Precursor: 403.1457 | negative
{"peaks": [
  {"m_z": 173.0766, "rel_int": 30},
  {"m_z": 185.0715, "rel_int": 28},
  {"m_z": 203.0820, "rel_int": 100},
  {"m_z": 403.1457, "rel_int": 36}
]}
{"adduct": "[M-H]-", "formula": "C24H21FN2O3", "class": "Benzenoids > Naphthalenes", "name": "ONO-AE3-208", "smiles": "CC(C(=O)Nc1cc(C#N)ccc1CCCC(=O)O)c1ccc(F)c2ccccc12", "instrument": "Orbitrap ID-X", "collision_energy": "NCE 30"}
